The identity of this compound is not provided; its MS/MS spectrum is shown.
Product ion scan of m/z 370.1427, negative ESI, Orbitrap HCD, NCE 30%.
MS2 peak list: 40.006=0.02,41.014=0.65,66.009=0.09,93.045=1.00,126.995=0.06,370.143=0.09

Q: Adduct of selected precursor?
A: [M-H]-
Q: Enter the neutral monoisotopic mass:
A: 371.1513
Q: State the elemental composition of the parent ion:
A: C19H21ClN5O-
Q: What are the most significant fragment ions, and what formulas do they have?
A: 126.995 C6H4ClO-, 93.045 C5H5N2-, 66.009 C2N3-, 41.014 CHN2-
Q: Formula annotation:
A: C19H22ClN5O
Q: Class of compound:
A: Benzenoids > Phenol ethers
Q: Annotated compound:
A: 1-[6-(4-chlorophenoxy)hexyl]-2-cyano-3-pyridin-4-ylguanidine
Q: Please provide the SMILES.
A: N#CNC(=NCCCCCCOc1ccc(Cl)cc1)Nc1ccncc1
